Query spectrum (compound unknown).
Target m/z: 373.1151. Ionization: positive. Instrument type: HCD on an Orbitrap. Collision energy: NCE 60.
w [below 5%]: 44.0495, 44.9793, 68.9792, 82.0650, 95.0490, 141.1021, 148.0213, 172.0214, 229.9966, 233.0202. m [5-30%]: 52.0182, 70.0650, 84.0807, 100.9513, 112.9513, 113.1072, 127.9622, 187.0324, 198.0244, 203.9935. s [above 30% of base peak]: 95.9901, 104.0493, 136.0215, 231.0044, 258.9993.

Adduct [M+H]+ -> M = 373.1151 - 1.0073 = 372.1078 Da
Candidates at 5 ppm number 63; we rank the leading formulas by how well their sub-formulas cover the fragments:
C18H20N4OS2 -0.1 ppm, 100%
C12H19F3N4O4S -0.2 ppm, 86%
C17H22ClFN2O2S +1.0 ppm, 85%
C13H23F2N2O4PS -1.6 ppm, 82%
Looks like C18H20N4OS2 is the answer: fragments fit, -0.1 ppm, RDBE 11.
Product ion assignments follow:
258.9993 C12H7N2OS2+, loss of C6H14N2
231.0044 C11H7N2S2+, loss of C7H14N2O
113.1072 C6H13N2+, loss of C12H8N2OS2
84.0807 C5H10N+, loss of C13H11N3OS2; tetrahydropyridinium (piperidine type)
82.0650 C5H8N+, loss of C13H13N3OS2
70.0650 C4H8N+, loss of C14H13N3OS2
52.0182 C3H2N+, loss of C15H19N3OS2
Structural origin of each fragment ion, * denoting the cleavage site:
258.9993 *C(=O)c1cc2sc(Nc3ccccc3)nc2s1
231.0044 *c1cc2sc(Nc3ccccc3)nc2s1
113.1072 *N1CCCC(NC)C1
82.0650 *C1CCCN(*)C1
The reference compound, CNC1CCCN(C(=O)c2cc3sc(Nc4ccccc4)nc3s2)C1, has the formula C18H20N4OS2.
